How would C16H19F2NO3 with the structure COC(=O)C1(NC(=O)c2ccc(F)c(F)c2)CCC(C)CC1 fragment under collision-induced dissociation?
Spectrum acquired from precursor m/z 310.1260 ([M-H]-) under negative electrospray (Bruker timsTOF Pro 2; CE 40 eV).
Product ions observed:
93.015 14 C6H2F-
113.021 100 C6H3F2-
138.016 15 C7H2F2N-
193.033 5
194.097 5
214.103 4 C14H13FN-
234.110 15 C14H14F2N-
250.106 29 C14H14F2NO-
